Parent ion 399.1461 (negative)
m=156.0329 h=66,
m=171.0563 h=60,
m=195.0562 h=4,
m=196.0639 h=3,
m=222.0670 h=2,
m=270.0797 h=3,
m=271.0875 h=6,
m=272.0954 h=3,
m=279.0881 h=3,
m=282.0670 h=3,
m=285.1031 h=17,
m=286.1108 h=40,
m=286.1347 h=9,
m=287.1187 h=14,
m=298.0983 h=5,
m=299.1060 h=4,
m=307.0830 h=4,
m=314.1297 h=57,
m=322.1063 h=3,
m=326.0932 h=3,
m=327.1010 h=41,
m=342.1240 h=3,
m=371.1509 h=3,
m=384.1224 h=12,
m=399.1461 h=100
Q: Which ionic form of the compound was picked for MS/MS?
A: [M-H]-
Q: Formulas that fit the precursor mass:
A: C23H20N4O3 (-0.4 ppm), C9H22F5N8O2P (+2.6 ppm), C14H25F5O7 (+3.3 ppm), C20H26F2O4S (+3.5 ppm); 69 CHNOPSFCl formulas within 5 ppm
Q: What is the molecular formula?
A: C23H20N4O3
Q: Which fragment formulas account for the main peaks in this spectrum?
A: 384.1224 C22H16N4O3-, 314.1297 C20H16N3O-, 286.1347 C19H16N3-
Q: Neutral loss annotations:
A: CH3 (a methyl radical) to 384.1224
Q: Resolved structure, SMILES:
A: CN1C(=O)C(c2c(-c3ccccc3)[nH]c3c2c(=O)n(C)c(=O)n3C)c2ccccc21
Q: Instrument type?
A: Orbitrap ID-X, MSn scans merged into one pseudo-MS2
Q: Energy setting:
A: stepped or merged NCE 20/40/60
